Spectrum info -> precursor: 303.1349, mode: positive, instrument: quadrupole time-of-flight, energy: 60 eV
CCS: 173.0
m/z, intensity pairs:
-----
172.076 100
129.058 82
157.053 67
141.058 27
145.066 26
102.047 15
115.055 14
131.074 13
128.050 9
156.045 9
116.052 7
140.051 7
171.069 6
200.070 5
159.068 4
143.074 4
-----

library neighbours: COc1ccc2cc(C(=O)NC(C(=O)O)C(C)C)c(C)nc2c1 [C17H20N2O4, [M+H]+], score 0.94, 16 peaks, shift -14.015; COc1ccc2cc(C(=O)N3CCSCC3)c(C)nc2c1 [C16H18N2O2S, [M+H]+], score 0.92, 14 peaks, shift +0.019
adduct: [M+H]+
formula: C16H18N2O4
smiles: COc1ccc2cc(C(=O)NC(C)CC(=O)O)c(C)nc2c1
name: 3-[(7-methoxy-2-methylquinolin-3-yl)formamido]butanoic acid
